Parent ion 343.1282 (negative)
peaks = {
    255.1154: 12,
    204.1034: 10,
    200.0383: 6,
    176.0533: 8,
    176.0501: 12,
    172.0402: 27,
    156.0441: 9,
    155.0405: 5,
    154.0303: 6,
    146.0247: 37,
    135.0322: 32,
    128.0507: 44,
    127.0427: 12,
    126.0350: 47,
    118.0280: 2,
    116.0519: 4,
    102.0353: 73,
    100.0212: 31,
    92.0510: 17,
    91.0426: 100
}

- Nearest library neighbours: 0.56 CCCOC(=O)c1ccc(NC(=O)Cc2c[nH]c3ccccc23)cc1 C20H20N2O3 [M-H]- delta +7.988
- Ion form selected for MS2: [M-H]-
- Monoisotopic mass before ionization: 344.1348
- From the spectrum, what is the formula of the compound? C16H19F3N2O3
- Determine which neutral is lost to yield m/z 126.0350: C7H14F3NO3
- Can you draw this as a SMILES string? O=C(CCC(F)(F)F)Nc1ccc(C(=O)OC2CCNCC2)cc1
- Name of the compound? piperidin-4-yl 4-(4,4,4-trifluorobutanamido)benzoate
- MS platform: Bruker timsTOF Pro 2
- Energy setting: 60 eV
- CCS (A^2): 188.1
